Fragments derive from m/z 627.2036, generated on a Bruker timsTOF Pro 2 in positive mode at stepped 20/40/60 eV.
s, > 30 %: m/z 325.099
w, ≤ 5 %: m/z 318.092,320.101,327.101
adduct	[2M+Na]+
formula	C16H18N2O2S
